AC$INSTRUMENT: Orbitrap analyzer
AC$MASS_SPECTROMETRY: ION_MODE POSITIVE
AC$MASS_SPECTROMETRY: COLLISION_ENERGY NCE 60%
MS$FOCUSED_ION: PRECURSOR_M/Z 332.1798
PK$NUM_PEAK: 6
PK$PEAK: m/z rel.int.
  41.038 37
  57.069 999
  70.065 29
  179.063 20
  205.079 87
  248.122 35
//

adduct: [M+H]+
formula: C18H25N3OS
smiles: CC(C)(C)C(=O)N1CCN(c2nc3c(C)ccc(C)c3s2)CC1
